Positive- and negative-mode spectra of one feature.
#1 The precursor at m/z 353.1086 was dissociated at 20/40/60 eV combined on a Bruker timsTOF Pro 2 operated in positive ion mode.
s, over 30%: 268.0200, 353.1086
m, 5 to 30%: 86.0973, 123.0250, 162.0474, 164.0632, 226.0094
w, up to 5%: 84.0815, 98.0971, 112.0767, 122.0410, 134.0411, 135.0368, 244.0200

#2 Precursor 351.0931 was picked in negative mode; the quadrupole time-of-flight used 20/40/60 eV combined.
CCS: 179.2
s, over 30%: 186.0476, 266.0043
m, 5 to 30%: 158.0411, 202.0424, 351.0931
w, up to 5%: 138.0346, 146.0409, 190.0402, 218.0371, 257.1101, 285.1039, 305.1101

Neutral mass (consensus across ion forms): 352.1013 from 353.1086 as [M+H]+, 352.1004 from 351.0931 as [M-H]-
1. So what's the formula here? C15H17FN4O3S
2. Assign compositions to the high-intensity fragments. from the [M-H]- precursor, 266.0043 C10H5FN3O3S-
3. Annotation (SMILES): O=C(CS(=O)(=O)c1nnc(-c2ccccc2F)[nH]1)N1CCCCC1
